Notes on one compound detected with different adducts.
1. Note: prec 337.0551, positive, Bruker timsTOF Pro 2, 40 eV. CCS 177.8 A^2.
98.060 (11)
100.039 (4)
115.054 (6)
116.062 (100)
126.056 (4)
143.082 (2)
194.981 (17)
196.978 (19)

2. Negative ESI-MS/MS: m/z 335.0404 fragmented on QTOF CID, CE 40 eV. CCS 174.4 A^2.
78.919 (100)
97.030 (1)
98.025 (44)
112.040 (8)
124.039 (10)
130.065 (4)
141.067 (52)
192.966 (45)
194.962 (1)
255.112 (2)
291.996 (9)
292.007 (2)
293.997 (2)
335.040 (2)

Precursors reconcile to 336.0478 from 337.0551 as [M+H]+, 336.0477 from 335.0404 as [M-H]-.
{"formula": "C15H17BrN2O2", "fragments": "from the [M+H]+ precursor, 194.981 C9H8Br+, 116.062 C9H8+, 115.054 C9H7+, 100.039 C4H6NO2+, 98.060 C5H8NO+", "smiles": "CN1CC(C(=O)NC2CCc3c(Br)cccc32)CC1=O"}
